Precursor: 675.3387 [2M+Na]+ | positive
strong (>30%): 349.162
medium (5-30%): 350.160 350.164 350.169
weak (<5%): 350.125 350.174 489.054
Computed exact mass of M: 326.1743. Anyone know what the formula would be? C18H22N4O2. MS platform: Bruker timsTOF Pro 2. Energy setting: 20 eV. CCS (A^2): 253.5.
